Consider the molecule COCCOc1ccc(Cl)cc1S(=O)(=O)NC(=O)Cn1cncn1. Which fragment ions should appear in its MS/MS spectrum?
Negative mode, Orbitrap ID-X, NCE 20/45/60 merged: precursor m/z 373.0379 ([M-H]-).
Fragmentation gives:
ion at 373.0373, 1.00 "C13H14ClN4O5S-" | ion at 141.9820, 0.73 | ion at 205.9677, 0.24 "C6H5ClNO3S-" | ion at 41.9981, 0.14 "CNO-" | ion at 187.9572, 0.12 "C6H3ClNO2S-" | ion at 126.9951, 0.10 "C6H4ClO-" | ion at 264.0095, 0.05 "C9H11ClNO4S-" | ion at 68.0249, 0.04 "C2H2N3-" | ion at 125.0463, 0.03 "C4H5N4O-" | ion at 231.9469, 0.02 "C7H3ClNO4S-" | ion at 142.9899, 0.02 | ion at 190.9569, 0.02 "C6H4ClO3S-"
